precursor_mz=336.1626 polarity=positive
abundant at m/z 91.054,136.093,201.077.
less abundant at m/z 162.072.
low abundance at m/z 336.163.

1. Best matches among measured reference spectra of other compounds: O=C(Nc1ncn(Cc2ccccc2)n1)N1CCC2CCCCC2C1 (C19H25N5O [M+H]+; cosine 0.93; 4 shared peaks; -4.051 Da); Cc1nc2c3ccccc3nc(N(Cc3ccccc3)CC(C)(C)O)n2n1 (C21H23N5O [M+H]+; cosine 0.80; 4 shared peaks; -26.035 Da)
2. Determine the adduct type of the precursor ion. [M+H]+
3. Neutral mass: 335.1558
4. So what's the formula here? C16H19F2N5O
5. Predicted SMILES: O=C(Nc1cn(Cc2ccccc2)nn1)N1CCCCC1C(F)F
6. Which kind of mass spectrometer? Orbitrap ID-X
7. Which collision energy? NCE 30%
